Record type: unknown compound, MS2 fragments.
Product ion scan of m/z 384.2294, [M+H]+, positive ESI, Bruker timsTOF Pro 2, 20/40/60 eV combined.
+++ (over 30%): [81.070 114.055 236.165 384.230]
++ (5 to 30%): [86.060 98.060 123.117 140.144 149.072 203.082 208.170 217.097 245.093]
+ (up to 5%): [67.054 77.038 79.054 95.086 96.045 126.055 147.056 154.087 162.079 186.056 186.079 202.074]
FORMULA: C22H29N3O3
SMILES: COc1ccc(-c2noc(CCCC(=O)N3CCCC4CCCCC43)n2)cc1
